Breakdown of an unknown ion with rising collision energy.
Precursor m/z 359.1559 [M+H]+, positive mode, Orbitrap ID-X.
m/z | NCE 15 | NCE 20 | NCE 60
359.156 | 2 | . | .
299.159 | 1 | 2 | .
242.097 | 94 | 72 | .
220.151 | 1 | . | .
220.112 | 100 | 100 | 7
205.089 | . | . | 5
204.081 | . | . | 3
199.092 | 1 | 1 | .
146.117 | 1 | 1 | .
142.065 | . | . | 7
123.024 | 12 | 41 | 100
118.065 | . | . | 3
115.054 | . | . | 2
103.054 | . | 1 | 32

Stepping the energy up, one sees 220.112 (C16H14N+) lose its lead to 123.024 (C7H4FO+).
1. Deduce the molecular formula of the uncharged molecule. C23H19FN2O
2. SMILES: O=C(NCC(c1ccccc1)c1c[nH]c2ccccc12)c1ccccc1F
